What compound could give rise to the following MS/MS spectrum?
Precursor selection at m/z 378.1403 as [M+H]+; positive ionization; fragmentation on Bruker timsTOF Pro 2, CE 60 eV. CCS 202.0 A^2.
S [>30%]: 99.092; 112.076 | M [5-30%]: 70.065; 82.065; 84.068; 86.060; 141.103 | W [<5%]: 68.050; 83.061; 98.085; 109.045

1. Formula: C17H20FN5O2S
2. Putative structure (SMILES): CC(=O)N1CCN(Cc2nnc(C(=O)NCc3ccc(F)cc3)s2)CC1
